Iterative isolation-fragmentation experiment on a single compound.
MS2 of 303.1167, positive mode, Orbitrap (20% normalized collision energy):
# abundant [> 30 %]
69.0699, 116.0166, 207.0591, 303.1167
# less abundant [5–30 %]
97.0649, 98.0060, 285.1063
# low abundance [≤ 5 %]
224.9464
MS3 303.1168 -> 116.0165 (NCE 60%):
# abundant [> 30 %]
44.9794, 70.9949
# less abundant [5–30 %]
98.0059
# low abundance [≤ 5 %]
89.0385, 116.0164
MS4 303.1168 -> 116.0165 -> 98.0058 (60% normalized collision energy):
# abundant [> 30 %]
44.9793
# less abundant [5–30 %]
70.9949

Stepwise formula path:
C16H19N2O2S+ -(C12H13NO)-> C4H6NOS+ -(H2O)-> C4H4NS+
1. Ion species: [M+H]+
2. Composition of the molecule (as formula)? C16H18N2O2S
3. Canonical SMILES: O=C(Nc1cccc(OCc2cscn2)c1)C1CCCC1
